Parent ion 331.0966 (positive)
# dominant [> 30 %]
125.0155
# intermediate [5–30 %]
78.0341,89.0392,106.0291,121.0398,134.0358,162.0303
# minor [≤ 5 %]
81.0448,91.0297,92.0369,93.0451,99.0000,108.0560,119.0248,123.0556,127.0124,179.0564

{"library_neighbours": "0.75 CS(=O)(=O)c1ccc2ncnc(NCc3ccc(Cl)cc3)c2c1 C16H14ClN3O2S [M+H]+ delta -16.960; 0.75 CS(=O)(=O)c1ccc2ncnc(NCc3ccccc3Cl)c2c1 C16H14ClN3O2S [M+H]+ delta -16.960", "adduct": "[M+H]+", "formula": "C16H15ClN4O2", "smiles": "c1cc(C(=O)NC(CC)c2cccc(Cl)c2)cn2c(=O)[nH]nc12", "instrument": "Bruker timsTOF Pro 2", "collision_energy": "60 eV", "ccs": "186.1"}
